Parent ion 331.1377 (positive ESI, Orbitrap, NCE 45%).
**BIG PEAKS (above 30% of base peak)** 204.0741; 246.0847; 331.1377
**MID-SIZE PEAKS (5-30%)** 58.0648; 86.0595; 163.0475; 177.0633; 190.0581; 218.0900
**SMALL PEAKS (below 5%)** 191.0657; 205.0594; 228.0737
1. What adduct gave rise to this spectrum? [M+H]+
2. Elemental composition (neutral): C14H17F3N4O2
3. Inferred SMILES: C(=O)(NC1CC1)C1CN(c2cc(C(F)(F)F)nc(C)n2)CCO1
